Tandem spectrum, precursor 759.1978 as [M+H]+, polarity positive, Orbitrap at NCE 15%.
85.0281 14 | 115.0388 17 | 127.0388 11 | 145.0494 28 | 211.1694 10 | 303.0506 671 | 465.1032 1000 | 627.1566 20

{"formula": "C32H38O21", "fragments": "465.1032 C21H21O12+, 303.0506 C15H11O7+", "class": "Flavonoid glycosides", "groups": "phenol; alcohol; glycoside; benzene ring", "smiles": "O=c1c(OC2OC(CO)C(O)C(OC3OC(CO)C(O)C(O)C3OC3OCC(O)C(O)C3O)C2O)c(-c2ccc(O)c(O)c2)oc2cc(O)cc(O)c12"}
